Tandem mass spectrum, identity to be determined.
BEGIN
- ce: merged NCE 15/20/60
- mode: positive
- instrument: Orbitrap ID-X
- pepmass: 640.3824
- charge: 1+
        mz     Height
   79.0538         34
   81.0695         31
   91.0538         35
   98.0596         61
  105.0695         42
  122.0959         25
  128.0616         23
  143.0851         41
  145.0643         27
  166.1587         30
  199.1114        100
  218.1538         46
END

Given [M+H]+, one obtains M = 640.3824 - 1.0073 = 639.3751 Da.
Of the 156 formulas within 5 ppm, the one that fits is C37H53NO8 (-3.1 ppm, RDBE 12).
Fragment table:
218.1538 C14H20NO+, loss of C23H34O7
166.1587 C11H20N+, loss of C26H34O8
143.0851 C11H11+, loss of C26H43NO8
122.0959 C8H12N+, loss of C29H42O8
105.0695 C8H9+, loss of C29H45NO8
98.0596 C5H8NO+, loss of C32H46O7
91.0538 C7H7+, loss of C30H47NO8
81.0695 C6H9+, loss of C31H45NO8
79.0538 C6H7+, loss of C31H47NO8
Assign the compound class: Macrolides and analogues / Milbemycins
Answer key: Moxidectin (C37H53NO8); SMILES CON=C1CC2(CC3CC(CC=C(C)CC(C)C=CC=C4COC5C(O)C(C)=CC(C(=O)O3)C45O)O2)OC(C(C)=CC(C)C)C1C
